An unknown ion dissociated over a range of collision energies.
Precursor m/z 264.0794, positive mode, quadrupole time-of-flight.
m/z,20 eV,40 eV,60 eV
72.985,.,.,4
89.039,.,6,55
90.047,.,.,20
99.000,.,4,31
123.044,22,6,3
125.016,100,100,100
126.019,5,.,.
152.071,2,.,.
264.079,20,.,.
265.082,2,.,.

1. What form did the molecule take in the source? [M+H]+
2. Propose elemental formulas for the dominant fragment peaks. 125.016 C7H6Cl+, 123.044 C7H7O2+, 90.047 C7H6+, 89.039 C7H5+
3. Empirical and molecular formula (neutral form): C14H14ClNO2
4. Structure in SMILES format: Cc1cc(C)c(C(=O)NCc2ccc(Cl)cc2)o1
